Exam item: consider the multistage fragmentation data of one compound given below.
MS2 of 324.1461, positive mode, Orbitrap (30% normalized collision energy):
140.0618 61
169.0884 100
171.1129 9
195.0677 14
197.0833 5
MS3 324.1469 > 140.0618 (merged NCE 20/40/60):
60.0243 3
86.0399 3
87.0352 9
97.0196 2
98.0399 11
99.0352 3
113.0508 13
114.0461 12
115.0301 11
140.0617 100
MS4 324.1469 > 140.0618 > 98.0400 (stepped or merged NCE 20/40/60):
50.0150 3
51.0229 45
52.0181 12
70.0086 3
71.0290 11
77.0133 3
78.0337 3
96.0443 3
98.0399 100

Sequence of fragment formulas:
C14H19FN5O3+ -(C8H12N2O3)-> C6H7FN3+ -(CH2N2)-> C5H5FN+
- Which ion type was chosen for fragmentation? [M+H]+
- What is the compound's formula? C14H18FN5O3
- Annotated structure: O=C(NC1CCOCC1)N1CCN(c2ncc(F)cn2)C(=O)C1
- Chemical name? 4-(5-Fluoropyrimidin-2-yl)-N-(oxan-4-yl)-3-oxopiperazine-1-carboxamide
